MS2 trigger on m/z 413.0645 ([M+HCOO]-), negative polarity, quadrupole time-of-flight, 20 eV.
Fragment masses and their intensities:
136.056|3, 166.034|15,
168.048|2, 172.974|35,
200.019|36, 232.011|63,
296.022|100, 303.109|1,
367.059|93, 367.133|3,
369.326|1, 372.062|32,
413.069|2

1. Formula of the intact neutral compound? C16H17FN2O3S2
2. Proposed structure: CC(=O)NCCc1ccc(S(=O)(=O)N2CCc3c(F)cccc32)s1
